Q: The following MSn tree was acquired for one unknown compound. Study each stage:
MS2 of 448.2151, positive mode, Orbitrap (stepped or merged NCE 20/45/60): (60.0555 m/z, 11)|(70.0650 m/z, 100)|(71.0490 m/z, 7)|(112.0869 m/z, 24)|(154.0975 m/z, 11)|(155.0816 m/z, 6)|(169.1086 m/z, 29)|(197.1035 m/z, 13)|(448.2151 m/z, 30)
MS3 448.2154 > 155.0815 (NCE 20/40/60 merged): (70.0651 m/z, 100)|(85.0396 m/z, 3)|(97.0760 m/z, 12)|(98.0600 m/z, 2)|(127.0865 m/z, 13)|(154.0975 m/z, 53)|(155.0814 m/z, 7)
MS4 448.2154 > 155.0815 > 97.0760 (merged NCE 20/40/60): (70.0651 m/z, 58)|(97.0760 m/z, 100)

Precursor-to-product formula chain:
C16H30N7O8+ -(C9H19N5O6)-> C7H11N2O2+ -(C2H2O2)-> C5H9N2+
Ionization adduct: [M+H]+. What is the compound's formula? C16H29N7O8. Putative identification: Arg-gly-glu-ser. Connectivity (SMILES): NC(N)=NCCCC(N)C(=O)NCC(=O)NC(CCC(=O)O)C(=O)NC(CO)C(=O)O.
